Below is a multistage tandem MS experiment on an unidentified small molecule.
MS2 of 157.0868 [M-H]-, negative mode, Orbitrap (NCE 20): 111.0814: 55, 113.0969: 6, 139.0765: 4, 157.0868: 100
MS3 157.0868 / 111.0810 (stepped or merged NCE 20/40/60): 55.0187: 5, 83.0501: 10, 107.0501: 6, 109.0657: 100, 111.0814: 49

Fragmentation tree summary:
C8H13O3-, minus CH2O2 gives C7H11O-
{"formula": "C8H14O3", "smiles": "O=C(O)CC1CCCCC1O"}
